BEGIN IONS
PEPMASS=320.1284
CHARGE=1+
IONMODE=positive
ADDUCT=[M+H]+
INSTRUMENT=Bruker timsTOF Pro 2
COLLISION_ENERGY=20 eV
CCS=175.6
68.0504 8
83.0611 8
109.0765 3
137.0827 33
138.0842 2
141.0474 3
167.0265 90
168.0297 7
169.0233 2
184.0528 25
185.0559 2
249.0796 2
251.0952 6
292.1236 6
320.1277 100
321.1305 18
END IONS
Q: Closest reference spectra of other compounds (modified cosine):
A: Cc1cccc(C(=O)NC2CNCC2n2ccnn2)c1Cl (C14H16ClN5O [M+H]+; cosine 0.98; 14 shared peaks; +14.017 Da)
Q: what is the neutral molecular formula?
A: C15H18ClN5O
Q: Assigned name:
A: 2-chloro-4,5-dimethyl-N-[(3R,4S)-4-(1H-1,2,3-triazol-1-yl)pyrrolidin-3-yl]benzamide
Q: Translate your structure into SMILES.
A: Cc1cc(Cl)c(C(=O)NC2CNCC2n2ccnn2)cc1C
